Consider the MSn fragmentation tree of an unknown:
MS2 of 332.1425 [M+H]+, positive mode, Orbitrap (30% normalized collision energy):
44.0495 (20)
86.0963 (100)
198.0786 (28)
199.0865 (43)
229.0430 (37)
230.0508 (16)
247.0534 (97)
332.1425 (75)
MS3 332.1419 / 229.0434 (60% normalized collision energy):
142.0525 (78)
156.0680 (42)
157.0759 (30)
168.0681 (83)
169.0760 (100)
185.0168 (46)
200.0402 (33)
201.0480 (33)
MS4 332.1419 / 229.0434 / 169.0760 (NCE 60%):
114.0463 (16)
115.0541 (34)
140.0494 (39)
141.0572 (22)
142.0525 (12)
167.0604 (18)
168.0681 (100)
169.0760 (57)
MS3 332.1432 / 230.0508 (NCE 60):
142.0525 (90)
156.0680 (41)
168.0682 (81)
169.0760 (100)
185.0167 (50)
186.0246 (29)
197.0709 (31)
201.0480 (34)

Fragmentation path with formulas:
C17H22N3O2S+, minus C5H13NO gives C12H9N2OS+, minus COS gives C11H9N2+
C17H22N3O2S+, minus C5H12NO gives C12H10N2OS+
Molecular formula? C17H21N3O2S. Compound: 2-BUTYL-4-(4-METHYLPHENYL)-3,4-DIHYDRO-2H-PYRIDO[2,3-E][1,2,4]THIADIAZINE 1,1-DIOXIDE. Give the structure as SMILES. CCCCN1CN(c2ccc(C)cc2)c2ncccc2S1(=O)=O.
